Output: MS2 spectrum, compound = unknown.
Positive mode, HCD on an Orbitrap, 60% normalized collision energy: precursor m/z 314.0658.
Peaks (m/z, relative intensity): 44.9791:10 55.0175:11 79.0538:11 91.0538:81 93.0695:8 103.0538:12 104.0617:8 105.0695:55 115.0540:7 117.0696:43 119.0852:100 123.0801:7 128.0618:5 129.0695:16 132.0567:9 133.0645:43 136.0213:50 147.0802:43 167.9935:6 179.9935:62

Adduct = [M+H]+
Formula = C17H15NOS2
Name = 2-(1,3-benzothiazol-2-ylsulfanyl)-1-(2,4-dimethylphenyl)ethanone
Smiles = Cc1ccc(C(=O)CSc2nc3ccccc3s2)c(C)c1
